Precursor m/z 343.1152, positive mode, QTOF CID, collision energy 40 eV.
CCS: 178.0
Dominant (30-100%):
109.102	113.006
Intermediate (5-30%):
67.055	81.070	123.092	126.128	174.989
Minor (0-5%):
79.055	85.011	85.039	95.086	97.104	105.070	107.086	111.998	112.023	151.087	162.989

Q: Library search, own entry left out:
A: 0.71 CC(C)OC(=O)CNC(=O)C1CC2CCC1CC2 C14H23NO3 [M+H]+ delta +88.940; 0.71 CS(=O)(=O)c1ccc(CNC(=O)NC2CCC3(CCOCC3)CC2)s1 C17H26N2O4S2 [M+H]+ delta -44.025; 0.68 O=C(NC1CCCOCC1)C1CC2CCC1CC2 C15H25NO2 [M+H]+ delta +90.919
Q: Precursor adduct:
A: [M+H]+
Q: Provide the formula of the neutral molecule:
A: C15H22N2O3S2
Q: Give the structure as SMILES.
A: CS(=O)(=O)c1ccc(CNC(=O)NCC2CCCC23CC3)s1
